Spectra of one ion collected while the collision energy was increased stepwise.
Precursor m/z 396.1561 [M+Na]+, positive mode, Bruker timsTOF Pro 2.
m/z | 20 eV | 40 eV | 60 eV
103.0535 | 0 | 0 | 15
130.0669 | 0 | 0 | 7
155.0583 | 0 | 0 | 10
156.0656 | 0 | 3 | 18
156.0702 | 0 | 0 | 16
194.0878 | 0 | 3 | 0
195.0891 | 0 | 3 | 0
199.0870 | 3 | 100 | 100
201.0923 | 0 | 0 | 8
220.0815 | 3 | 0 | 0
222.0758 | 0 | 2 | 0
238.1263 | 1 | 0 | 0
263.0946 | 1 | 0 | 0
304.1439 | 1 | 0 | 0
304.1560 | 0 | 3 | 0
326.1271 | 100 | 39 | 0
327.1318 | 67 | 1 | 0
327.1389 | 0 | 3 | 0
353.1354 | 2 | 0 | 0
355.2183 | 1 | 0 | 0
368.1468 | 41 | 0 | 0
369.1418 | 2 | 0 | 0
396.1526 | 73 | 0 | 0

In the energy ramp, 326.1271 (C19H17N3NaO+) starts as the base peak and 199.0870 (C12H11N2O+) ends as it.
formula: C20H19N7O
smiles: Cc1ccc(-n2nc(C(=O)NC(c3ccccc3)c3nnn[nH]3)cc2C)cc1
name: 5-methyl-1-(4-methylphenyl)-N-[phenyl(1H-1,2,3,4-tetrazol-5-yl)methyl]-1H-pyrazole-3-carboxamide
